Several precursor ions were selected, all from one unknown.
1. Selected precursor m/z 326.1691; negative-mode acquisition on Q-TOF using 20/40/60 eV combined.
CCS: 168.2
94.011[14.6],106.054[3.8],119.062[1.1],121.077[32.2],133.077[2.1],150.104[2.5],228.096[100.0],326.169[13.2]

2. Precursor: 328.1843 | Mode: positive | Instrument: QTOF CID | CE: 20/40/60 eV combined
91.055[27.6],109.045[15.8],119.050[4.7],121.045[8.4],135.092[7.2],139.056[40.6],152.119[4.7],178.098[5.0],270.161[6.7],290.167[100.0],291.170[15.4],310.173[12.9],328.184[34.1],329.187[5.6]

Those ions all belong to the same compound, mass 327.1764 from 326.1691 as [M-H]-, 327.1770 from 328.1843 as [M+H]+.
1. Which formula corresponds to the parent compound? C16H23F2N3O2
2. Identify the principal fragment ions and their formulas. from the [M+H]+ precursor, 310.173 C16H22F2N3O+, 135.092 C8H11N2+, 109.045 C7H6F+
3. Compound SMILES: O=C(N1CCC(c2ccn[nH]2)CC1)C(F)(F)C1(O)CCCCC1
